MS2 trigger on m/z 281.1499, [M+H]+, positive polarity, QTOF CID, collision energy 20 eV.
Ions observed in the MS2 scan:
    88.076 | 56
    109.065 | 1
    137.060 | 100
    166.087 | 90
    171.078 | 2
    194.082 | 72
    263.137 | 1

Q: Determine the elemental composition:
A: C14H20N2O4
Q: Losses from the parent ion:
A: C4H9NO (morpholine) to 194.082
Q: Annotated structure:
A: CC(C)c1ccoc1C(=O)NCC(=O)N1CCOCC1
